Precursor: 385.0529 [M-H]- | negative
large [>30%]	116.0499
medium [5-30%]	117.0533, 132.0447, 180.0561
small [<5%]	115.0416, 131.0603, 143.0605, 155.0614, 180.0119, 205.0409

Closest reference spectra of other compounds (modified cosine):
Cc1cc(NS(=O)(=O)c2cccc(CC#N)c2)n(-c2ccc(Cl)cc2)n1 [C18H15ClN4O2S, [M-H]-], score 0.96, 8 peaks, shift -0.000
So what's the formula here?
C18H15ClN4O2S
For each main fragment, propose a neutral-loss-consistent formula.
180.0119 C8H6NO2S-, 155.0614 C10H7N2-, 116.0499 C8H6N-
Structure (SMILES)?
Cc1cc(NS(=O)(=O)c2cccc(CC#N)c2)n(-c2cccc(Cl)c2)n1
Which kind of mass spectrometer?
Bruker timsTOF Pro 2
Which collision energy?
60 eV
CCS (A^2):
188.4
